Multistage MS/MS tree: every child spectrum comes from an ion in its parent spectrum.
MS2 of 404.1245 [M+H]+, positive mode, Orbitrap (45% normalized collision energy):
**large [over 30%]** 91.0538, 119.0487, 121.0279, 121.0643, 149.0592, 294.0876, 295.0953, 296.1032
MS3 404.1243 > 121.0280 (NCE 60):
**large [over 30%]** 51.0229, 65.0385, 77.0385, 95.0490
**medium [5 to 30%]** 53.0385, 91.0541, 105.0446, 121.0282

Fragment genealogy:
C22H18N3O5+ -(C15H13N3O3)-> C7H5O2+
Q: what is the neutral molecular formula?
C22H17N3O5
Molecular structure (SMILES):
O=C(Nc1cnn(CC2COc3ccccc3O2)c1)c1cc(=O)c2ccccc2o1
